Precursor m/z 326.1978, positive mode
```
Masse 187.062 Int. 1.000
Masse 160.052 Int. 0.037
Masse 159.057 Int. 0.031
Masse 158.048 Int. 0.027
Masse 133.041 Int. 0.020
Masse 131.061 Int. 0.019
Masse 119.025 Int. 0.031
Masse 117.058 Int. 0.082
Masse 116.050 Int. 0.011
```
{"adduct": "[M+H]+", "neutral_mass": "325.1903", "formula": "C18H23N5O", "fragments": "187.062 C9H7N4O+; 119.025 C6H3N2O+; 117.058 C8H7N+", "smiles": "c1nc(-n2cccn2)ccc1NC(=O)N1CC2(CCC2)C1C(C)C", "instrument": "Bruker timsTOF Pro 2", "collision_energy": "40 eV", "ccs": "185.4"}
